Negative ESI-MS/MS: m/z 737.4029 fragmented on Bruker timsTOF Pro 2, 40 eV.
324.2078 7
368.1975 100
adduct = [2M-H]-
formula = C21H27N3O3
fragments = 368.1975 C21H26N3O3-, 324.2078 C20H26N3O-
groups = carboxylic acid; amide; benzene ring; piperidine; pyrazole
smiles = Cc1cc(C)n(Cc2ccc(C(=O)N3CCCCC3CCC(=O)O)cc2)n1
